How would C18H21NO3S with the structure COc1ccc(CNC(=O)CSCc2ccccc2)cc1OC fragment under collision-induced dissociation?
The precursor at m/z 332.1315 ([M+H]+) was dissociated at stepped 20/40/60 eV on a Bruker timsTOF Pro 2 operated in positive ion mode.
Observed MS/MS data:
```
91.055 : 11
106.042 : 2
107.050 : 13
135.045 : 4
151.076 : 100
```
